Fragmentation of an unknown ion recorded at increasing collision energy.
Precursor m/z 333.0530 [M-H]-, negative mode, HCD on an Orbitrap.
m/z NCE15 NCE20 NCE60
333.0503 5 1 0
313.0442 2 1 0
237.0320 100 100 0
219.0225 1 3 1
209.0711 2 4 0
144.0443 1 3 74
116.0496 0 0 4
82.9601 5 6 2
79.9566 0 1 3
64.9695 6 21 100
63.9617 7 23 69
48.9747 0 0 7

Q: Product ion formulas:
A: 237.0320 C8H8F3N2OS-
Q: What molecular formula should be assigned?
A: C13H13F3N2O3S
Q: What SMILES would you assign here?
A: O=S(=O)(CCC(F)(F)F)NCc1cncc(-c2ccco2)c1
